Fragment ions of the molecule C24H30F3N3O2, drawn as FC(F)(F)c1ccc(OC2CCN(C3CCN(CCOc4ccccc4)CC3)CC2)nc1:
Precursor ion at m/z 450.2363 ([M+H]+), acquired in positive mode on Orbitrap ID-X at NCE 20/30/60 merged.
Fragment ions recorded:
>30% at m/z 124.1118; 176.1070; 202.1226; 204.1383; 287.2120; 450.2358.
5-30% at m/z 70.0649; 96.0806; 111.1041; 121.0646; 133.0647; 135.0803.
